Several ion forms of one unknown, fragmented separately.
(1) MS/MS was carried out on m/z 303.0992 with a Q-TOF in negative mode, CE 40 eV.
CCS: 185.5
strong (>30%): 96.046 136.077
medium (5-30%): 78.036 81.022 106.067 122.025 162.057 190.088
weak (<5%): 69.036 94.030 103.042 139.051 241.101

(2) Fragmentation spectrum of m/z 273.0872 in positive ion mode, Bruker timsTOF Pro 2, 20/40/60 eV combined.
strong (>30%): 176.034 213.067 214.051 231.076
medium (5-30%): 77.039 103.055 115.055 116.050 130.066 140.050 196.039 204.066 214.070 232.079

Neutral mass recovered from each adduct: 304.1065 from 303.0992 as [M-H]-; 304.1061 from 273.0872 as [M+H-CH3OH]+.
Identify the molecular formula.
C15H16N2O5
Determine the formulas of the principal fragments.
from the [M-H]- precursor, 162.057 C9H8NO2-, 136.077 C8H10NO-, 122.025 C6H4NO2-, 96.046 C5H6NO-, 81.022 C4H3NO-
Inferred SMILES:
COCc1cc(NC(=O)c2oc(C)nc2C)cc(C(=O)O)c1
Chemical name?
3-(2,4-dimethyl-1,3-oxazole-5-amido)-5-(methoxymethyl)benzoic acid
